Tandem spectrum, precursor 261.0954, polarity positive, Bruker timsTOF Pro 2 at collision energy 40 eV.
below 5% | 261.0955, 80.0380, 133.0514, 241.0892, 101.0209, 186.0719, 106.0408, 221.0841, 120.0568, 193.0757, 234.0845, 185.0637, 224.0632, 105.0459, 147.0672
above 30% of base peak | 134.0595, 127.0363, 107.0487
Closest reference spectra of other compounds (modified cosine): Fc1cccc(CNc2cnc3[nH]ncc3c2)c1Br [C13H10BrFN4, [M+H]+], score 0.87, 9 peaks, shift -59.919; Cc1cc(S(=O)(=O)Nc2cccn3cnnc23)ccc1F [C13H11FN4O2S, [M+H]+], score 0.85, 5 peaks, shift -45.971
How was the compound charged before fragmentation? [M+H]+
What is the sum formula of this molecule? C13H10F2N4
Which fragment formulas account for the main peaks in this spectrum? 134.0595 C6H6N4+; 133.0514 C6H5N4+; 127.0363 C7H5F2+
SMILES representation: Fc1cccc(F)c1CNc1cnc2[nH]ncc2c1
